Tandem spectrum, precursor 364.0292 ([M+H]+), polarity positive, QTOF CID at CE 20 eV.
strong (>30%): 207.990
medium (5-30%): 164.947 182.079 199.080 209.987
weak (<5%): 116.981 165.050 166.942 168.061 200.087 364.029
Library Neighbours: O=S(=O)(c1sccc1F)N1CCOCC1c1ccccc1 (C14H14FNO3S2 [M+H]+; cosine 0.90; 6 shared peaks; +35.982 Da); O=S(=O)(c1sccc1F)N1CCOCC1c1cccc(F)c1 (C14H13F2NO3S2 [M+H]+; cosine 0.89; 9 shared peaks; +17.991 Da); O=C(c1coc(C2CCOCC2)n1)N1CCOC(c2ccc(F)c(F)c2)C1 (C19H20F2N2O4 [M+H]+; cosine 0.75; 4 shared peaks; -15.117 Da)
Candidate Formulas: C10H10ClN5O8 (+0.4 ppm), C13H11F2NO7S (-1.4 ppm), C14H12F3NO3S2 (+2.4 ppm), C12H12ClF2N5S2 (+7.9 ppm), C9H15FNO9PS (+8.3 ppm); 137 CHNOPSFCl formulas within 10 ppm
Formula: C14H12F3NO3S2
Precursor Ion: C14H13F3NO3S2+
Smiles: c1c(F)cc(F)cc1C1COCCN1S(=O)(=O)c1sccc1F
